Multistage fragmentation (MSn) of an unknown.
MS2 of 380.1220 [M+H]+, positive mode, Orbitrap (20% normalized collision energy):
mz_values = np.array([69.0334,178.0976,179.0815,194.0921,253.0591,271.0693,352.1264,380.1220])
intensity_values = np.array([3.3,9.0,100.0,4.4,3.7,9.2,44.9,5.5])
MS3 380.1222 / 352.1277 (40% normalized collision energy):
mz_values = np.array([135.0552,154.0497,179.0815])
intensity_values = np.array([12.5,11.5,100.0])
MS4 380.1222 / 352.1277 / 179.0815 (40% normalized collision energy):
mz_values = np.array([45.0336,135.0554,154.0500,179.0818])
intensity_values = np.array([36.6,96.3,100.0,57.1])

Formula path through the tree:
C18H17F3N3O3+, minus CO gives C17H17F3N3O2+, minus C8H6F3N gives C9H11N2O2+
Q: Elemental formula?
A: C18H16F3N3O3
Q: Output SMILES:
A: O=C1NCCN(C(=O)c2cc(C3CC3)on2)C1c1ccc(C(F)(F)F)cc1
